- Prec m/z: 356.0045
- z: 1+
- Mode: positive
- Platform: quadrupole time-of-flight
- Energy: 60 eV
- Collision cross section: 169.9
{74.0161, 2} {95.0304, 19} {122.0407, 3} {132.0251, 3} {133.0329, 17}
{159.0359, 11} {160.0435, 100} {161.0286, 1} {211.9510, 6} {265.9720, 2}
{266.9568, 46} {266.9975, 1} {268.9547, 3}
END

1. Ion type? [M+H]+
2. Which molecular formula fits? C13H11BrFN3O3
3. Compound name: 3-{[4-bromo-1-(4-fluorophenyl)-1H-pyrazol-3-yl]formamido}propanoic acid
4. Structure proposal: O=C(O)CCNC(=O)c1nn(-c2ccc(F)cc2)cc1Br
